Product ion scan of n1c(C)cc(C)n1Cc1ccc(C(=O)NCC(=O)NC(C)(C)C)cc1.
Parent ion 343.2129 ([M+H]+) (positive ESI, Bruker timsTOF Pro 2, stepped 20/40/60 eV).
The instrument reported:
  213.1026[100] C13H13N2O+
  270.1240[96] C15H16N3O2+
  120.0812[96] C8H10N+
  343.2129[53] C19H27N4O2+
  287.1507[44] C15H19N4O2+
  118.0419[42]
  185.1075[36] C12H13N2+
  148.0762[33] C9H10NO+
